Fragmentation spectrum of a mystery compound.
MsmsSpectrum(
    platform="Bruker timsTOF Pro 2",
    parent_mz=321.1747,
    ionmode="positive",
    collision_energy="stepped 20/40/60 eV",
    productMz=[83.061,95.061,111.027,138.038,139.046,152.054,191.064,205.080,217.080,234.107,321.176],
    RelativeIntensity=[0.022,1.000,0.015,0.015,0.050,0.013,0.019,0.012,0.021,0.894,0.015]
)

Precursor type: [M+H]+. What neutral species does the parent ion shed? C4H9NO (morpholine) to 234.107. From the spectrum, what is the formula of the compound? C16H24N4OS. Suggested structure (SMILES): Cc1ccc(C(CNCc2nccn2C)N2CCOCC2)s1.
